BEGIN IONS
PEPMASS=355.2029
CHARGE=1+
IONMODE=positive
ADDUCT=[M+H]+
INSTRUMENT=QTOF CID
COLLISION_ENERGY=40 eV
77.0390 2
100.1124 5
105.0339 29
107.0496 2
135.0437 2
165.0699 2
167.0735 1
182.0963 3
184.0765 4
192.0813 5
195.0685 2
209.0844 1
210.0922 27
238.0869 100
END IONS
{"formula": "C21H26N2O3", "smiles": "CCN(CC(C)(C)O)C(=O)c1ccc(C)c(NC(=O)c2ccccc2)c1"}
